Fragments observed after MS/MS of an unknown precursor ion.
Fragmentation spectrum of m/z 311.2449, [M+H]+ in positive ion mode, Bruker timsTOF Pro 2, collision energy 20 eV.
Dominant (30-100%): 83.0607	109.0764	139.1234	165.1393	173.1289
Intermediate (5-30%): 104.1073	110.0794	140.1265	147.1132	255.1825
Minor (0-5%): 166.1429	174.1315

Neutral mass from [M+H]+: 311.2449 - 1.0073 = 310.2376 Da.
Mass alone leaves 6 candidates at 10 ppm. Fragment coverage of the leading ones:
C9H30N10S +0.2 ppm, 1%
C13H31FN4O3 -1.3 ppm, 11%
C16H30N4O2 +2.4 ppm, 95%
C9H27FN10O +7.4 ppm, 19%
C16H30N4O2 explains the most fragment signal, so it is taken as the formula (+2.4 ppm, 4 rings plus double bonds).
Fragment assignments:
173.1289 C8H17N2O2+, loss of C8H14N2
165.1393 C10H17N2+, loss of C6H14N2O2
147.1132 C6H15N2O2+, loss of C10H16N2
139.1234 C8H15N2+, loss of C8H16N2O2
109.0764 C6H9N2+, loss of C10H22N2O2
104.1073 C5H14NO+, loss of C11H17N3O
83.0607 C4H7N2+, loss of C12H24N2O2
Result: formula C16H30N4O2, SMILES Cc1nn(C(C)(C)C)cc1C(C)NC(=O)NC(CO)C(C)C
